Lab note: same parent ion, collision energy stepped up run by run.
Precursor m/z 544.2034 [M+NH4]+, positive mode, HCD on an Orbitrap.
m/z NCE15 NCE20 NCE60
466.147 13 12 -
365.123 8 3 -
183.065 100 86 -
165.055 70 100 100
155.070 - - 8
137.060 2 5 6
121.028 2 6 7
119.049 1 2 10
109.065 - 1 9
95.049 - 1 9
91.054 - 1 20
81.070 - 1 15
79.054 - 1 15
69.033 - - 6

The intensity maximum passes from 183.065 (C9H11O4+) at low energy to 165.055 (C9H9O3+) at high energy.
Write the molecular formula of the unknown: C24H30O13
NP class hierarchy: Terpenoids; Monoterpenoids; Iridoids monoterpenoids
Q: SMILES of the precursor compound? COc1ccc(C(=O)OC2C3C=COC(OC4OC(CO)C(O)C(O)C4O)C3C3(CO)OC23)cc1OC
Name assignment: 6-O-Veratroylcatalpol
